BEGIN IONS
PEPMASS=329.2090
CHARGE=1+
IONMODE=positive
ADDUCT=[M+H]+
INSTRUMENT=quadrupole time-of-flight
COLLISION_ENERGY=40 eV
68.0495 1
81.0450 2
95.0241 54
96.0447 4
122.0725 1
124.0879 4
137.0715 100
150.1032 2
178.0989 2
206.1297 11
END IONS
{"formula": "C17H24N6O", "smiles": "CCCn1cc(C(=O)N2CCC(N(C)Cc3ncccn3)C2)cn1"}
